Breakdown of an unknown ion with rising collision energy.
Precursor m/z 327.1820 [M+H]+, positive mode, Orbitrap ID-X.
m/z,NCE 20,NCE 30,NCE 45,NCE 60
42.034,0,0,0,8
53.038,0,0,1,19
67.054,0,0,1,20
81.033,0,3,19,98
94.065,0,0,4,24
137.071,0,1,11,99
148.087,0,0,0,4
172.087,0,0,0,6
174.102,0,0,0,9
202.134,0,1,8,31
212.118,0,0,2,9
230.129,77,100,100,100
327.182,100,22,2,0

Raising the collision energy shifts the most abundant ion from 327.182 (C18H23N4O2+) to 230.129 (C13H16N3O+).
{"fragments": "230.129 C13H16N3O+, 202.134 C12H16N3+, 137.071 C7H9N2O+, 94.065 C6H8N+, 81.033 C5H5O+, 67.054 C5H7+, 53.038 C4H5+", "formula": "C18H22N4O2", "smiles": "O=C(NCc1ccco1)C1CCCN(c2cc3c(nn2)CCC3)C1", "name": "1-{5H,6H,7H-cyclopenta[c]pyridazin-3-yl}-N-[(furan-2-yl)methyl]piperidine-3-carboxamide"}
